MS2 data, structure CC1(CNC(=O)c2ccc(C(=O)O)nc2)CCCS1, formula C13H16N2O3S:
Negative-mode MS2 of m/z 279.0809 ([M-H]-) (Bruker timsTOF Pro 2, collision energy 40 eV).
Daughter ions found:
mz,intensity,formula
235.0887,298,C12H15N2OS-
201.1057,371,
121.0395,250,C6H5N2O-
78.0352,999,C5H4N-
CCS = 165.2
